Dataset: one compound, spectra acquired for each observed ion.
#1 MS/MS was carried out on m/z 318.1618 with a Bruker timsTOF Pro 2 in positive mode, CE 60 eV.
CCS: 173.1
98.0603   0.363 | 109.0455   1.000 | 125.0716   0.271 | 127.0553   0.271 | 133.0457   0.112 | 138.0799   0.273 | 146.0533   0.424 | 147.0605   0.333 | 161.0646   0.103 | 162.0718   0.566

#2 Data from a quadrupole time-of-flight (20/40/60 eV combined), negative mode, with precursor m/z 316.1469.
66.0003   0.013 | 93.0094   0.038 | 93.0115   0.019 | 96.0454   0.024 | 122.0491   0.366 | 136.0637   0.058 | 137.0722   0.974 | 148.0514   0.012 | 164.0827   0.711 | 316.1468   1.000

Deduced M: 317.1545 from 318.1618 as [M+H]+; 317.1542 from 316.1469 as [M-H]-.
Which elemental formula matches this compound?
C17H20FN3O2
Top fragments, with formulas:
from the [M-H]- precursor, 164.0827 C8H10N3O-; 137.0722 C7H9N2O-; 136.0637 C7H8N2O-; 122.0491 C6H6N2O-; 93.0094 C4HN2O-
Inferred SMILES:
CCc1cc(O)nc(CN2CC(O)CC2c2cccc(F)c2)n1
Which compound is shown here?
6-ethyl-2-{[2-(3-fluorophenyl)-4-hydroxypyrrolidin-1-yl]methyl}pyrimidin-4-ol
